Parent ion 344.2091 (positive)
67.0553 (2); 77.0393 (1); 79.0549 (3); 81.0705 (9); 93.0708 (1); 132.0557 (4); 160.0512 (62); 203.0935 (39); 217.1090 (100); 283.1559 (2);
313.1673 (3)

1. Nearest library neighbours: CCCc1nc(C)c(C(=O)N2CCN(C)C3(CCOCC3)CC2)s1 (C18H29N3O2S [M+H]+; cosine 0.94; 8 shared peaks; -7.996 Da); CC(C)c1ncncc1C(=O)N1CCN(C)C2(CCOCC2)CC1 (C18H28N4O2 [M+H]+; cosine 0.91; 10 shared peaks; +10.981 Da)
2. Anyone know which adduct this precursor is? [M+H]+
3. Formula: C18H25N5O2
4. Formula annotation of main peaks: 217.1090 C11H13N4O+, 203.0935 C10H11N4O+, 160.0512 C8H6N3O+, 132.0557 C7H6N3+, 81.0705 C6H9+
5. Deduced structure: Cc1[nH]nc2ncc(C(=O)N3CCN(C)C4(CCOCC4)CC3)cc12
6. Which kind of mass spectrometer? Bruker timsTOF Pro 2
7. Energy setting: 40 eV
8. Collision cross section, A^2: 184.6
